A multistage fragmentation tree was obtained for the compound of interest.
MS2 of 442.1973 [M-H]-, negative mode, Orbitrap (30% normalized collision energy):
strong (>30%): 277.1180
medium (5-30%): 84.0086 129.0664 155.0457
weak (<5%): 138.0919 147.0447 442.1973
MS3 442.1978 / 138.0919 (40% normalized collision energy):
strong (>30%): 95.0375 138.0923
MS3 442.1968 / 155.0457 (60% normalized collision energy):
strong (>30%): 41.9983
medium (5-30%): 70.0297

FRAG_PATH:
C23H28N3O6-, minus C15H16N2O5 gives C8H12NO-
C23H28N3O6-, minus C17H21NO3 gives C6H7N2O3-
Give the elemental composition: C23H29N3O6
Any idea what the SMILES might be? Cc1cc(C(C(=O)N2CC(O)CC2C(=O)NC(CC(=O)O)c2ccccc2)C(C)C)on1
Molecule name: VHL Ligand 8
